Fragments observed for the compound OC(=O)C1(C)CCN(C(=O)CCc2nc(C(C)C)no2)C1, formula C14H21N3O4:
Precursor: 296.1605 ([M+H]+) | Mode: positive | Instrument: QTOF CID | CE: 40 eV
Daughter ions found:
Large, over 30%: 84.0816 [C5H10N+],112.0764 [C6H10NO+],125.0352 [C5H5N2O2+],128.0715 [C6H10NO2+],130.0871 [C6H12NO2+],184.0977 [C9H14NO3+],212.0928
Medium, 5 to 30%: 110.0607 [C6H8NO+],138.0916 [C8H12NO+],156.0664 [C7H10NO3+],156.1027 [C8H14NO2+],166.0874 [C9H12NO2+]
Collision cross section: 170.9
